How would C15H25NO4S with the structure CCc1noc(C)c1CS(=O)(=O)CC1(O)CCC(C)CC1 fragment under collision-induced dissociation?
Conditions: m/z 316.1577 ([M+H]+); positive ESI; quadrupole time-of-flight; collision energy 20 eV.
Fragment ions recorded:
Abundant (> 30 %): [96.0447 [C5H6NO+] 124.0763 [C7H10NO+] 316.1584 [C15H26NO4S+]]
Less abundant (5–30 %): [110.0607 [C6H8NO+] 190.0539 [C7H12NO3S+] 298.1476 [C15H24NO3S+]]
Low abundance (≤ 5 %): [109.1015 [C8H13+] 234.1861]
Collision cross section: 174.8
